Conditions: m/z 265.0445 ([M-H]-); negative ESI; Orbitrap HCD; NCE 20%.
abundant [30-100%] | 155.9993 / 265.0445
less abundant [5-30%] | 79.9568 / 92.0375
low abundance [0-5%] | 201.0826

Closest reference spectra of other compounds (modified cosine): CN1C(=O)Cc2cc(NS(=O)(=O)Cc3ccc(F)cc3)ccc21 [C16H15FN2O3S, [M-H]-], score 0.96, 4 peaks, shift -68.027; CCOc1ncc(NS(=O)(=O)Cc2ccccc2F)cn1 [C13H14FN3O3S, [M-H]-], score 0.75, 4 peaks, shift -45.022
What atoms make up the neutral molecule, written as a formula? C12H11FN2O2S
Determine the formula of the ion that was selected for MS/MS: C12H10FN2O2S-
Label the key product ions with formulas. 155.9993 C5H4N2O2S-, 92.0375 C5H4N2-
Neutral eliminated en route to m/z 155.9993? C7H6F
Proposed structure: O=S(=O)(Cc1ccc(F)cc1)Nc1cccnc1
Identify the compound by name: 1-(4-fluorophenyl)-N-(pyridin-3-yl)methanesulfonamide
